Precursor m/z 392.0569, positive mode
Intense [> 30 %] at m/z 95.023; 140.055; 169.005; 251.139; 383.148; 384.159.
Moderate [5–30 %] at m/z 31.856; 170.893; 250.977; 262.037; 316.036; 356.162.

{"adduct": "[M+H]+", "formula": "C15H18ClNO7S", "fragments": "169.005 C8H6ClO2+", "smiles": "O=C(O)C1(CNS(=O)(=O)c2cc3c(cc2Cl)OCCO3)CCOCC1", "instrument": "Bruker timsTOF Pro 2", "collision_energy": "20/40/60 eV combined", "ccs": "194.7"}
